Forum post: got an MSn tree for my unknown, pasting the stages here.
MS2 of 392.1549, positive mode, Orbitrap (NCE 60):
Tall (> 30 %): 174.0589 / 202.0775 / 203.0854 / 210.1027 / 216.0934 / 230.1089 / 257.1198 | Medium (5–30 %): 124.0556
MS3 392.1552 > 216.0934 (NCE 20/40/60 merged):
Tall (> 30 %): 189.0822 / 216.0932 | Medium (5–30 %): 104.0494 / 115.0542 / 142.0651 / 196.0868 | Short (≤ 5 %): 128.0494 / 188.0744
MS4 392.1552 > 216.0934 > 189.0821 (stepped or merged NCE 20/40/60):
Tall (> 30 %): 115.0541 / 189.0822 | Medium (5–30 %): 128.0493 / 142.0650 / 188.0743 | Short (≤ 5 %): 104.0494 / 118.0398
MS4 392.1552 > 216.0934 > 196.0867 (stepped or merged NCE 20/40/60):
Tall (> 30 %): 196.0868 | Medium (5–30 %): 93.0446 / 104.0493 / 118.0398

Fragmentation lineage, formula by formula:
C18H23FN5O2S+ -(C6H12N2O2S)-> C12H11FN3+ -(CHN)-> C11H10FN2+
C18H23FN5O2S+ -(C6H12N2O2S)-> C12H11FN3+ -(FH)-> C12H10N3+
Adduct: [M+H]+
Formula: C18H22FN5O2S
Smiles: O=S(=O)(N1CCCC1)N1CCN(c2ncnc(-c3ccccc3)c2F)CC1
